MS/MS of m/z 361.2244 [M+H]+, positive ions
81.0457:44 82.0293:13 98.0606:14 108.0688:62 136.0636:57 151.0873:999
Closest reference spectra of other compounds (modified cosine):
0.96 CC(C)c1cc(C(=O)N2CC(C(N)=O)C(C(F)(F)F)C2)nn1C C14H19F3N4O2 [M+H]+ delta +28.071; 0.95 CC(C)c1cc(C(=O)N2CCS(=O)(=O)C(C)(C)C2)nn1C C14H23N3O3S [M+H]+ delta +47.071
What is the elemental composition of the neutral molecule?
C19H28N4O3
Main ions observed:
151.0873 C8H11N2O+; 136.0636 C7H8N2O+; 108.0688 C6H8N2+
Translate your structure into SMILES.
CC(C)c1cc(C(=O)N2C(C(=O)N3CCCC3)CC3OCCC32)n(C)n1
Instrument:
Bruker timsTOF Pro 2
Energy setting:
60 eV
